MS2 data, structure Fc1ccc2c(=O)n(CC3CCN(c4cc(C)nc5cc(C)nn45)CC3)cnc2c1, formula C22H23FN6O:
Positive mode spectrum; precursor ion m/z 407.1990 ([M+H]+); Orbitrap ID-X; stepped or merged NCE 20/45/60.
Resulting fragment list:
strong (>30%): 407.199 [C22H24FN6O+]
medium (5-30%): 79.054 [C6H7+] 81.070 [C6H9+] 96.081 [C6H10N+] 165.046 [C8H6FN2O+] 175.098 [C9H11N4+] 243.161 [C14H19N4+]
weak (<5%): 148.087 [C8H10N3+]
